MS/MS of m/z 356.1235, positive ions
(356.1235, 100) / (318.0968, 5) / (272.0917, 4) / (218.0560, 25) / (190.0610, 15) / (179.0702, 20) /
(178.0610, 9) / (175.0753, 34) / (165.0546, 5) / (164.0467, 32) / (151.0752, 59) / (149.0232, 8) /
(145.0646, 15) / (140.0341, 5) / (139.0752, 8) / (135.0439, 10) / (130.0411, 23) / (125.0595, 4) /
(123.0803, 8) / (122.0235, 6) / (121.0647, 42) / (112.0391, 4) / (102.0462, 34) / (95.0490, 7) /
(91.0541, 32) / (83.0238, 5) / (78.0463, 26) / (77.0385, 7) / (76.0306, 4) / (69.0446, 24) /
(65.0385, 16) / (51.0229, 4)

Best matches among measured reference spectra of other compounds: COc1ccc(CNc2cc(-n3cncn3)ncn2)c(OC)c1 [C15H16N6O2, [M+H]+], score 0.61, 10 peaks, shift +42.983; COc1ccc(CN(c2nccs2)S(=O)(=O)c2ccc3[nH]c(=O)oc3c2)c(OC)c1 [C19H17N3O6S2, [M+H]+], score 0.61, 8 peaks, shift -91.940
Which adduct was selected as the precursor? [M+H]+
Formula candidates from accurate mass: C21H22ClNS (+0.2 ppm), C12H18N7O4P (+1.2 ppm), C18H17N3O5 (-1.7 ppm), C11H17N9O3S (-3.6 ppm), C11H22N3O8P (+5.0 ppm); 42 CHNOPSFCl formulas within 5 ppm
Molecular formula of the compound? C18H17N3O5
Key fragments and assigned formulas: 151.0752 C9H11O2+, 121.0647 C8H9O+, 102.0462 C8H6+
Predicted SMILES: COc1ccc(OC)c(C(=O)Cn2cccc(-c3nc(C)no3)c2=O)c1
Instrument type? Orbitrap ID-X, MSn scans merged into one pseudo-MS2
Collision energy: merged NCE 20/30/40/60
